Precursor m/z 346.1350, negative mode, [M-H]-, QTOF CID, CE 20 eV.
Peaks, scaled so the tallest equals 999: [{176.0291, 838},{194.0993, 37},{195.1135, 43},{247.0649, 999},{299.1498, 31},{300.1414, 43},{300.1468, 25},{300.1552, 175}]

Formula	C16H21N5O2S
Smiles	CC(Sc1nncn1-c1ccccc1)C(=O)NC(=O)NC(C)(C)C
